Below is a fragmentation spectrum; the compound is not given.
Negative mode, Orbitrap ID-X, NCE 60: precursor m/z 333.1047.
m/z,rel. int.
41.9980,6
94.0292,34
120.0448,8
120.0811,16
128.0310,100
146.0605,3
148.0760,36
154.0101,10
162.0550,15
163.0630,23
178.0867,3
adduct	[M-H]-
formula	C17H16F2N2O3
smiles	COc1cc(=O)n2c(c1C(=O)Nc1cc(F)cc(F)c1)CCCC2
